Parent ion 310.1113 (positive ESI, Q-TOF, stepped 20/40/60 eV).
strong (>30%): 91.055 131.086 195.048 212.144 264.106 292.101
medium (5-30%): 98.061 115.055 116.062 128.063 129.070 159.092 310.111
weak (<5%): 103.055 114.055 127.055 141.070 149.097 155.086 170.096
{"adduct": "[M+H]+", "formula": "C15H19NO4S", "fragments": "292.101 C15H18NO3S+; 264.106 C14H18NO2S+; 195.048 C10H11O2S+; 131.086 C10H11+; 129.070 C10H9+; 116.062 C9H8+; 115.055 C9H7+; 91.055 C7H7+", "diagnostic_ions": "91.055 = benzyl/tropylium", "smiles": "O=C(O)C1CCN(S(=O)(=O)c2ccc3c(c2)CCCC3)C1", "name": "1-(5,6,7,8-tetrahydronaphthalene-2-sulfonyl)pyrrolidine-3-carboxylic acid"}
